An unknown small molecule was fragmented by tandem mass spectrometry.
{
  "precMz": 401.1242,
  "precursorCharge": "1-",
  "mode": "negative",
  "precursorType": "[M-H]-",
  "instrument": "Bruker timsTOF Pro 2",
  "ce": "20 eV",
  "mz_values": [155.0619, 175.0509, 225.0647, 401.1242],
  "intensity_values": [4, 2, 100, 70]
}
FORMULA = C20H17F3N4O2
SMILES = c1(C)ccccc1-n1ncc(C(=O)Nc2ccc(CC(N)=O)cc2)c1C(F)(F)F
